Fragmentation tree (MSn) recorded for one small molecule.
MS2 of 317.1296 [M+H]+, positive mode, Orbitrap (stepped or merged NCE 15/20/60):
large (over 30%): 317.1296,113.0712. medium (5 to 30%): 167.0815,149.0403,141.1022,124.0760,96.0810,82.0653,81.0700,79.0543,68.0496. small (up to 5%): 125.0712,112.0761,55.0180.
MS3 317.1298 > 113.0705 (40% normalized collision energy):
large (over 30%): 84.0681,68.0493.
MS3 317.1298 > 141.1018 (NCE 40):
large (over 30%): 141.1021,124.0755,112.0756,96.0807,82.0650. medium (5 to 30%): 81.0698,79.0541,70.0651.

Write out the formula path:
C17H18FN2O3+ -(C12H9FO2)-> C5H9N2O+
C17H18FN2O3+ -(C10H5FO2)-> C7H13N2O+
FORMULA	C17H17FN2O3
SMILES	C1N(C(=O)Cc2coc3cc(F)ccc23)CCC12CNC(=O)C2
